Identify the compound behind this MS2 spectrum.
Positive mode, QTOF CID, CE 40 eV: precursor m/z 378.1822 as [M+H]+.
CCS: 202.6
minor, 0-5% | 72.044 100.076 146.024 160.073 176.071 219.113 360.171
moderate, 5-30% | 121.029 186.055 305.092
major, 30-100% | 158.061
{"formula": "C22H23N3O3", "smiles": "CCN(CC)C(=O)c1ccc(NC(=O)c2ccc3cc(OC)ccc3n2)cc1"}
